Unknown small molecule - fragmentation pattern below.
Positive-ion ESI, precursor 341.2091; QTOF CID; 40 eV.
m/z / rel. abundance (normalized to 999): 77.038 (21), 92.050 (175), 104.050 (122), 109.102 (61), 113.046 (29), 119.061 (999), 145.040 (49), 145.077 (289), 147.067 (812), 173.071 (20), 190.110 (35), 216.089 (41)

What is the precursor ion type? [M+H]+
Formula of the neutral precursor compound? C18H24N6O
Elucidated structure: O=C(NCCC1=CCCCC1)NC(C)c1nnnn1-c1ccccc1
